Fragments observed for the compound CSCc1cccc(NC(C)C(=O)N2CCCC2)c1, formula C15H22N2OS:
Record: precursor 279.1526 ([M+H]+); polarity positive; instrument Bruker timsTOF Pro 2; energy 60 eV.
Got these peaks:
133.089	999	C9H11N+
132.081	753	C9H10N+
117.058	329	C8H7N+
91.054	308	C7H7+
90.047	289	C7H6+
118.065	257	C8H8N+
89.039	234	C7H5+
106.070	104
105.070	87	C8H9+
115.055	62	C9H7+
130.065	38	C9H8N+
116.062	21	C9H8+
